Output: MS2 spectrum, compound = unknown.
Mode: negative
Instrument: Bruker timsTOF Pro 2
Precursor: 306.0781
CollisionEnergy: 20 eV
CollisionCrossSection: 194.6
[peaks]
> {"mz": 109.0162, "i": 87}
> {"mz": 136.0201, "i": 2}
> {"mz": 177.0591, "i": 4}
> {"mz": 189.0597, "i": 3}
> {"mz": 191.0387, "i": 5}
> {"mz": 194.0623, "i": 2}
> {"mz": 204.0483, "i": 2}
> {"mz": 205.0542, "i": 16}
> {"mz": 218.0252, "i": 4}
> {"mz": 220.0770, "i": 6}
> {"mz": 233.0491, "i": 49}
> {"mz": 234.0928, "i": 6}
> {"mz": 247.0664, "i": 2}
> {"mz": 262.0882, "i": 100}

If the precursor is [M-H]-, then M = 306.0781 + 1.0073 = 307.0854 Da.
Formula: C15H14FNO5, -0.7 ppm, RDBE 9 (one of 50 candidates at 10 ppm).
Fragment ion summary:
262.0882 C14H13FNO3-, loss of carbon dioxide (CO2)
234.0928 C13H13FNO2-, loss of C2O3
233.0491 C12H8FNO3-, loss of C3H5O2
189.0597 C11H8FNO-, loss of C4H5O4
Interpreted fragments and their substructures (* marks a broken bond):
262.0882 *c1ccc(C(=O)NCc2ccc(OCC)c(F)c2)o1
233.0491 *Oc1ccc(CNC(=O)c2ccc(*)o2)cc1F
With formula C15H14FNO5, the structure that explains the spectrum is CCOc1ccc(CNC(=O)c2ccc(C(=O)O)o2)cc1F.
Isomeric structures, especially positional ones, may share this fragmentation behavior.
